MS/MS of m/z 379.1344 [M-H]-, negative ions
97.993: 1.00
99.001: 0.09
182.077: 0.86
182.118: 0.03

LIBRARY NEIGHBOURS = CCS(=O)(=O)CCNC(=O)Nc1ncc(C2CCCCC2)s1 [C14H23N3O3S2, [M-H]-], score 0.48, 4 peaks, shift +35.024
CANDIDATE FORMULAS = C19H20N6OS (-0.7 ppm), C24H22F2S (+1.7 ppm), C13H28Cl2F2N4S (+9.7 ppm); 117 CHNOPSFCl formulas within 10 ppm
FORMULA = C19H20N6OS
FRAGMENTS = 182.077 C8H12N3S-, 99.001 C3H3N2S-, 97.993 C3H2N2S-
SMILES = O=C(Nc1cnc(-c2ccccc2)nc1)N1CCC(Nc2nccs2)CC1
NAME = N-(2-phenylpyrimidin-5-yl)-4-[(1,3-thiazol-2-yl)amino]piperidine-1-carboxamide
INSTRUMENT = Bruker timsTOF Pro 2
COLLISION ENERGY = 40 eV
CCS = 207.4
